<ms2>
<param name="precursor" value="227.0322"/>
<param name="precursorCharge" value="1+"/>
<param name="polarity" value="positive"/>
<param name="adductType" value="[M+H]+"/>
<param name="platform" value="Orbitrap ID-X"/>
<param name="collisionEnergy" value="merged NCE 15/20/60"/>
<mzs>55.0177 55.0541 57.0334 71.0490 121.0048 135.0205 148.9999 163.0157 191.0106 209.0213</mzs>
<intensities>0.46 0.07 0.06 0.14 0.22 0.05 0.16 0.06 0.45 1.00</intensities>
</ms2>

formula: C6H11O7P
name: 2-(phosphonomethyl)pentanedioic acid
smiles: O=C(O)CCC(CP(=O)(O)O)C(=O)O
